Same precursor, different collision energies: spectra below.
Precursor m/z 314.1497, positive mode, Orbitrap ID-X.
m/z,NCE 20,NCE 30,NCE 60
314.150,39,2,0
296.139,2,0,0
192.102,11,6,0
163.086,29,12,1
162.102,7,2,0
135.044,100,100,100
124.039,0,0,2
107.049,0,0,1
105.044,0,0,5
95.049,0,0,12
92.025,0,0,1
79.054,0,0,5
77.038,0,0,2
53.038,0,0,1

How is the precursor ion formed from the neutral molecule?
[M+H]+
Molecular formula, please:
C17H19N3O3
Propose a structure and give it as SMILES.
COc1ccccc1C(=O)NCCCNC(=O)c1ccccn1
